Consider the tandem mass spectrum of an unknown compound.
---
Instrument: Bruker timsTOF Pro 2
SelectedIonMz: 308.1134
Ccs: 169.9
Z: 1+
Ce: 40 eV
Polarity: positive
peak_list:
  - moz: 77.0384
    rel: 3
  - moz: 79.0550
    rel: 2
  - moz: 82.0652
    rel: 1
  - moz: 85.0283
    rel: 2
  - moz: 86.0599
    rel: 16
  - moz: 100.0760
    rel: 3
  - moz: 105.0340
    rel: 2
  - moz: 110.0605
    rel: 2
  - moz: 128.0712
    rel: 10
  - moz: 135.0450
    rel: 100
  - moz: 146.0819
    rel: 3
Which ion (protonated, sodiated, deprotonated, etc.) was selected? [M+H]+. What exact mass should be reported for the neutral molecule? 307.1056. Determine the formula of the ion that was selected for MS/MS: C15H18NO6+. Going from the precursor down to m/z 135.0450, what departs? C7H11NO4. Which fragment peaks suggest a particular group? 135.0450 = methylenedioxybenzyl or methoxybenzoyl, 100.0760 = methylene-morpholinium, 77.0384 = phenyl. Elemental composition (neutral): C15H17NO6. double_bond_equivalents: 8. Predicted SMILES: O=C(O)CC1CN(C(=O)Cc2ccc3c(c2)OCO3)CCO1.
